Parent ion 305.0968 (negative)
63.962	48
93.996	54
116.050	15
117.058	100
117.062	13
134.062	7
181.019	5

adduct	[M-H]-
formula	C15H18N2O3S
smiles	CNS(=O)(=O)c1ccc2c(c1)N(C(=O)C1=CCCC1)CC2
instrument	Bruker timsTOF Pro 2
collision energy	60 eV
ccs	172.0
